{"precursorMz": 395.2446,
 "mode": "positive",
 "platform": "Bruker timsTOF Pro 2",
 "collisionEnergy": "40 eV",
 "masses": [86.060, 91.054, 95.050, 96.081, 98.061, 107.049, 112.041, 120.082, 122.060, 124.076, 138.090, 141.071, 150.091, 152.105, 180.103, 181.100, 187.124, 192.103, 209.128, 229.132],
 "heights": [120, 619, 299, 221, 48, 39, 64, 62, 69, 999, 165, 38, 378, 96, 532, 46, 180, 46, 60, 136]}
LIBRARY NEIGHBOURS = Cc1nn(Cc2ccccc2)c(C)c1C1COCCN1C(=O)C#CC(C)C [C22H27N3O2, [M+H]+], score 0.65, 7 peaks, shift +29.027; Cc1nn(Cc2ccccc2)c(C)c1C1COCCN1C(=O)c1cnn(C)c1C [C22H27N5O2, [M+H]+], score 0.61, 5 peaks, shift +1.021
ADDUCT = [M+H]+
FORMULA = C23H30N4O2
FRAGMENTS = 187.124 C12H15N2+; 180.103 C10H14NO2+; 150.091 C9H12NO+; 124.076 C7H10NO+; 96.081 C6H10N+; 95.050 C6H7O+; 91.054 C7H7+; 86.060 C4H8NO+
SMILES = Cc1nn(Cc2ccccc2)c(C)c1C1COCCN1C(=O)C=C1CCNCC1
